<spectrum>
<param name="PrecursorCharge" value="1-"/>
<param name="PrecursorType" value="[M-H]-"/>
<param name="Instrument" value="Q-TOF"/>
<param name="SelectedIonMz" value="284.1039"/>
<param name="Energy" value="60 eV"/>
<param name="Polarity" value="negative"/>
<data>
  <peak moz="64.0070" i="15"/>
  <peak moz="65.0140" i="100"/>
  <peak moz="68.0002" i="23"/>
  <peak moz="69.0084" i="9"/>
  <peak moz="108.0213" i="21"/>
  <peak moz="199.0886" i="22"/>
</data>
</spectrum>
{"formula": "C15H15N3O3", "smiles": "CC1(C(=O)Nc2cc(C(=O)O)[nH]n2)CCc2ccccc21"}
